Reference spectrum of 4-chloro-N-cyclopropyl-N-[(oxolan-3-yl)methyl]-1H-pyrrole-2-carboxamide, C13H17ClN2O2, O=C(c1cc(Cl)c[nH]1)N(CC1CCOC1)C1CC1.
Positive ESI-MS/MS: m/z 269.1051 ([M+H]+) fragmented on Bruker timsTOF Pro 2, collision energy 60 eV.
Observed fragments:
m/z 70.065|15(C4H8N+) 72.984|21 78.034|2(C5H4N+) 99.995|100(C4H3ClN+) 104.048|3(C7H6N+) 105.058|2(C7H7N+) 127.990|81(C5H3ClNO+)
CCS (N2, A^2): 159.5
